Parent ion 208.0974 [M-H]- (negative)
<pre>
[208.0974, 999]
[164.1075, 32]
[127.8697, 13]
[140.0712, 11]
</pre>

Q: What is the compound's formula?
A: C11H15NO3
Q: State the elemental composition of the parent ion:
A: C11H14NO3-
Q: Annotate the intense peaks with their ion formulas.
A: 164.1075 C10H14NO-
Q: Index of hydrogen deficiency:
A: 5
Q: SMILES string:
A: O=C(O)C1C2CCC(C2)N1C(=O)C1CC1
Q: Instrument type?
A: Orbitrap ID-X
Q: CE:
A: NCE 20
